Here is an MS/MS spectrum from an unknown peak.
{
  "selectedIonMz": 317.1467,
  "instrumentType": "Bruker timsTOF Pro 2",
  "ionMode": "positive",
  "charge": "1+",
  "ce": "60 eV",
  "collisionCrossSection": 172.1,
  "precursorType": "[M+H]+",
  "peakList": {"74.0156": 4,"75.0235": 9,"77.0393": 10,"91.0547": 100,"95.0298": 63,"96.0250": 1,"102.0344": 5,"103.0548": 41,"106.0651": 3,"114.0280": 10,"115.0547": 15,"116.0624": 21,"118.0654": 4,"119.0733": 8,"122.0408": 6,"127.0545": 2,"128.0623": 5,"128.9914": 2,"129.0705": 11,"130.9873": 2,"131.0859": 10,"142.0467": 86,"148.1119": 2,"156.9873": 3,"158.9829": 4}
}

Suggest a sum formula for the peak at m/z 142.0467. C7H6F2N+. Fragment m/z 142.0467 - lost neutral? C11H13NO. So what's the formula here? C18H18F2N2O. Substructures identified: amide; aniline nitrogen; benzene ring; aryl fluoride. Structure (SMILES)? c1ccccc1C1(CNC(=O)CNc2cc(F)ccc2F)CC1.
